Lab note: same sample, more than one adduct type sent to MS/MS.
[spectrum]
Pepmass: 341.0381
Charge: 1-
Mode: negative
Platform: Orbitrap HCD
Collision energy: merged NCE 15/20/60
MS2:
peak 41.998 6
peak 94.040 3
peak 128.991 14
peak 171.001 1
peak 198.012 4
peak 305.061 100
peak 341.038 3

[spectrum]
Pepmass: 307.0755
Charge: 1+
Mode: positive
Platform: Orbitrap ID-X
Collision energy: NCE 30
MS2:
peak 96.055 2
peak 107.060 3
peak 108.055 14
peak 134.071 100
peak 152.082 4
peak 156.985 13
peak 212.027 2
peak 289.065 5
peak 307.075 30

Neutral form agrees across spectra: 306.0687 from 341.0381 as [M+Cl]-, 306.0682 from 307.0755 as [M+H]+.
1. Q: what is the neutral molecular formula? C14H12ClFN4O
2. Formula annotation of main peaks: from the [M+Cl]- precursor, 305.061 C14H11ClFN4O-; 41.998 CNO-
3. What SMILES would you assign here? O=C(NC1CN(c2cnccn2)C1)c1cc(F)cc(Cl)c1
